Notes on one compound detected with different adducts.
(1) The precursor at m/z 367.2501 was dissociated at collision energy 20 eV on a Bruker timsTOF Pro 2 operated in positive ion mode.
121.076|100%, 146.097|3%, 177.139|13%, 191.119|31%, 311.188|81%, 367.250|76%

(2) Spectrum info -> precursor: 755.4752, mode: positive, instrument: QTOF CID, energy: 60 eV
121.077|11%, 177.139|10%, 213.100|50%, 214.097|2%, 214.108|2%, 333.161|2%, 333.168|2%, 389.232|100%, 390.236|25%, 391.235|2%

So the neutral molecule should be 366.2428 from 367.2501 as [M+H]+, 366.2430 from 755.4752 as [2M+Na]+.
Elemental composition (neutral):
C22H30N4O
Identify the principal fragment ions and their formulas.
from the [2M+Na]+ precursor, 389.232 C22H30N4NaO+; 213.100 C11H14N2NaO+; 177.139 C11H17N2+; 121.077 C7H9N2+
Top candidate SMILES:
CC(C)(C)n1ncc2c1CCCC2NC(=O)CN1CCCc2ccccc21
